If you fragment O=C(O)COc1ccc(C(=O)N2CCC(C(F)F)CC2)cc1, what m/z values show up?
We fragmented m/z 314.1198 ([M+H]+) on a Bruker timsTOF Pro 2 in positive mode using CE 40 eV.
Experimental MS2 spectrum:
strong (>30%): 121.029 179.034
medium (5-30%): 79.054 99.060 100.056
weak (<5%): 77.039 93.034 157.066 162.073 314.120
